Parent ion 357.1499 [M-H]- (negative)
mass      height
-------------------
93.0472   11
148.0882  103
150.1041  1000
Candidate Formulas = C16H24ClFN4O2 (0.0 ppm), C19H23ClN4O (+3.2 ppm), C19H31ClS2 (+4.5 ppm); 73 CHNOPSFCl formulas within 10 ppm
Formula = C19H23ClN4O
Fragments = 150.1041 C8H12N3-, 148.0882 C8H10N3-
Groups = urea; benzene ring; piperidine; pyrazole; aryl chloride
Smiles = c1cc(C2CC(NC(=O)N3CCC(c4ccn[nH]4)CC3)C2)ccc1Cl
Instrument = Bruker timsTOF Pro 2
Collision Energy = 40 eV
Ccs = 187.2
